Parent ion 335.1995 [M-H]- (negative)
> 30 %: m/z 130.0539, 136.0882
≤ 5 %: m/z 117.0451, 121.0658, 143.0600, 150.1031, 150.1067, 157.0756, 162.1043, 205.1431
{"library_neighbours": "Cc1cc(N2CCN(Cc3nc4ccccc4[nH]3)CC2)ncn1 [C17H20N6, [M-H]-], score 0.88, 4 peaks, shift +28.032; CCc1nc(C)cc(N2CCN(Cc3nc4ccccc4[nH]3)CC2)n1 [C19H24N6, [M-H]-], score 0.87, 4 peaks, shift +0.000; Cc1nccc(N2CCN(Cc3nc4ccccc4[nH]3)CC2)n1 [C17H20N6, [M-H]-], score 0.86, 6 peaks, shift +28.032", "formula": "C19H24N6", "precursor_ion": "C19H23N6-", "smiles": "CC(C)c1cc(N2CCN(Cc3nc4ccccc4[nH]3)CC2)ncn1", "instrument": "Bruker timsTOF Pro 2", "collision_energy": "60 eV", "ccs": "193.9"}
